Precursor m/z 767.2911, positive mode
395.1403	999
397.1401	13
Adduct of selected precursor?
[2M+Na]+
Neutral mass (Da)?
372.1508
From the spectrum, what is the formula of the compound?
C20H24N2O3S
Annotate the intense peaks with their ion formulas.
395.1403 C20H24N2NaO3S+
Q: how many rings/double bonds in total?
10
Instrument:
Bruker timsTOF Pro 2
Energy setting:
stepped 20/40/60 eV
CCS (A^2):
287.5
